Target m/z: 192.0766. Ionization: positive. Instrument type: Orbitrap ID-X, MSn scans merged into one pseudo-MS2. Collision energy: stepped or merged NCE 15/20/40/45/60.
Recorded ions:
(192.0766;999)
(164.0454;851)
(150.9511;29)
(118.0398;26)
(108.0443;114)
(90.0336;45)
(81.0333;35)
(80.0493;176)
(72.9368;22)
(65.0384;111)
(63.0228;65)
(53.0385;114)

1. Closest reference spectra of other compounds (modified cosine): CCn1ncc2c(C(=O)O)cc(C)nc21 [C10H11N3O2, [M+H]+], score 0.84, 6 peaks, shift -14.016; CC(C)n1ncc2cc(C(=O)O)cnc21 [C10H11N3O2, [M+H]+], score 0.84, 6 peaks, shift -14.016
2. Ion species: [M+H]+
3. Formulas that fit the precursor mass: C9H9N3O2 (-0.8 ppm)
4. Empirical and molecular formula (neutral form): C9H9N3O2
5. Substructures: carboxylic acid; benzene ring
6. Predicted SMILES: CCn1nnc2cc(C(=O)O)ccc21
